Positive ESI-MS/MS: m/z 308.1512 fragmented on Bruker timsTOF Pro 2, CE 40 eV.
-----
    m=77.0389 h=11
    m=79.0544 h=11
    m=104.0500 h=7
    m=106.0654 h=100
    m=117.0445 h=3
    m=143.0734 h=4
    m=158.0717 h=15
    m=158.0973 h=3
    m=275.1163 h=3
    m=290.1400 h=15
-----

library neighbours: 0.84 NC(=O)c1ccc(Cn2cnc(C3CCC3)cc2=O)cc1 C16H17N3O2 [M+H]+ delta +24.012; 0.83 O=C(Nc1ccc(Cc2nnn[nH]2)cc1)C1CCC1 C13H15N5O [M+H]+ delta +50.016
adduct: [M+H]+
neutral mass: 307.1433
candidate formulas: C14H26FNOS2 (-0.2 ppm), C17H17N5O (+2.0 ppm), C14H27ClNO2P (-9.3 ppm); 25 CHNOPSFCl formulas within 10 ppm
formula: C17H17N5O
diagnostic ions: 77.0389 = phenyl
smiles: CCc1ccnc(C(=O)Nc2cccc(-c3ncn(C)n3)c2)c1
name: 4-ethyl-N-[3-(1-methyl-1H-1,2,4-triazol-3-yl)phenyl]pyridine-2-carboxamide
